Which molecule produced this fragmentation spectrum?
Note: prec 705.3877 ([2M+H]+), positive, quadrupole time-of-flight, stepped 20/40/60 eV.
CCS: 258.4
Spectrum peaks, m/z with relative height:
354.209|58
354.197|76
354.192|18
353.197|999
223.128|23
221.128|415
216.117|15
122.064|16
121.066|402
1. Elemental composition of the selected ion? C40H49N8O4+
2. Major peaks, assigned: 353.197 C20H25N4O2+, 221.128 C12H17N2O2+, 121.066 C8H9O+
3. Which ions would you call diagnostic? 121.066 = methoxybenzyl
4. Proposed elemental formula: C20H24N4O2
5. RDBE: 11
6. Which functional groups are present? methoxy; urea; benzene ring; imidazole
7. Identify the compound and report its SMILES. Cc1nc2ccccc2n1CCCNC(=O)NCc1ccc(OC)cc1
